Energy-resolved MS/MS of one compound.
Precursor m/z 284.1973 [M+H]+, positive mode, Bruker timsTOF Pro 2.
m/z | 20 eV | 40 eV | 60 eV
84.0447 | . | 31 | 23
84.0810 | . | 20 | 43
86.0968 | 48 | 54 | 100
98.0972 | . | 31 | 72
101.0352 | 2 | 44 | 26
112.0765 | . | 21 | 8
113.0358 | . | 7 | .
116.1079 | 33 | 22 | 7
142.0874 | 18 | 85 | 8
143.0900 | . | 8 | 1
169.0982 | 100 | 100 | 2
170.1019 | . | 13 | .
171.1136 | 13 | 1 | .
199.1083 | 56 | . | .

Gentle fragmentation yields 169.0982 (C8H13N2O2+) as the main ion, while stronger fragmentation makes 86.0968 (C5H12N+) the main ion.
fragments: 199.1083 C9H15N2O3+, 171.1136 C8H15N2O2+, 169.0982 C8H13N2O2+, 142.0874 C7H12NO2+, 116.1079 C6H14NO+, 112.0765 C6H10NO+, 101.0352 C3H5N2O2+, 98.0972 C6H12N+
formula: C14H25N3O3
name: 2,6-dimethyl-N-[2-oxo-2-(piperidin-1-yl)ethyl]morpholine-4-carboxamide
smiles: CC1CN(C(=O)NCC(=O)N2CCCCC2)CC(C)O1
